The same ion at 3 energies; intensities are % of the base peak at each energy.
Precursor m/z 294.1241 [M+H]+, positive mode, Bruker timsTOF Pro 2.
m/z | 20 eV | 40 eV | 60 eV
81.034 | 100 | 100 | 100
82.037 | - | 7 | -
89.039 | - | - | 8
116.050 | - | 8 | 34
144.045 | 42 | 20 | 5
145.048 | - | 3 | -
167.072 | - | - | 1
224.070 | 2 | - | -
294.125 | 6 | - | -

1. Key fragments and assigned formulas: 144.045 C9H6NO+, 116.050 C8H6N+, 81.034 C5H5O+
2. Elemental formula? C17H15N3O2
3. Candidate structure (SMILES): N#CCCN(Cc1ccco1)C(=O)c1ccc2cc[nH]c2c1
